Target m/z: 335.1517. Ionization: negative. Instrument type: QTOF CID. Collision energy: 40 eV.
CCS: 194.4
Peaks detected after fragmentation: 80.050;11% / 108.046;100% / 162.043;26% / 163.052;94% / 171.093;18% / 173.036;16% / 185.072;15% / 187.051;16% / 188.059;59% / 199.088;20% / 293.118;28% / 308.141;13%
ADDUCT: [M-H]-
FRAGMENTS: 199.088 C12H11N2O-; 171.093 C11H11N2-; 108.046 C6H6NO-; 80.050 C5H6N-
FORMULA: C19H20N4O2
RDBE: 12
GROUPS: amide; benzene ring; pyridine; pyrazole
SMILES: Cc1ccc(C)c(-n2ncc(NC(=O)c3cc(C)nc(O)c3)c2C)c1
